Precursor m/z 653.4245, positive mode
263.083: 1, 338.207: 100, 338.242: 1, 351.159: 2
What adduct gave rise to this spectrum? [2M+Na]+. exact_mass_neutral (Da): 315.2171. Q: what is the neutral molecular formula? C16H25N7. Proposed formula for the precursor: C32H50N14Na+. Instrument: Bruker timsTOF Pro 2. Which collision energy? 20/40/60 eV combined. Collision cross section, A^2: 247.7.
